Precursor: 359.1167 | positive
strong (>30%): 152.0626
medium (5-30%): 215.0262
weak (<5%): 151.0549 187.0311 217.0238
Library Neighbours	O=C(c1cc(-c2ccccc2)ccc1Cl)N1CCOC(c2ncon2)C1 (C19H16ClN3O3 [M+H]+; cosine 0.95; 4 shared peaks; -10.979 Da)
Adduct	[M+H]+
Candidate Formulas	C14H22ClF3N2OS (+0.2 ppm), C19H19ClN2O3 (+2.8 ppm), C20H14N4O3 (+7.9 ppm), C9H20Cl2F4N6 (+8.8 ppm); 105 CHNOPSFCl formulas within 10 ppm
Formula	C19H19ClN2O3
Fragments	215.0262 C13H8ClO+, 152.0626 C12H8+
Smiles	NC(=O)C1(O)CCN(C(=O)c2cc(-c3ccccc3)ccc2Cl)CC1
Name	1-{4-chloro-[1,1'-biphenyl]-3-carbonyl}-4-hydroxypiperidine-4-carboxamide
Instrument	Bruker timsTOF Pro 2
Collision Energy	60 eV
Ccs	185.8
